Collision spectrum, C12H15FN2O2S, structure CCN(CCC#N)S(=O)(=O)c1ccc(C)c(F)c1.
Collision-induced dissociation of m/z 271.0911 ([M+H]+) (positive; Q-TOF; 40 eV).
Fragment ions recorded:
+++ (over 30%): 109.046
++ (5 to 30%): 83.030, 137.051
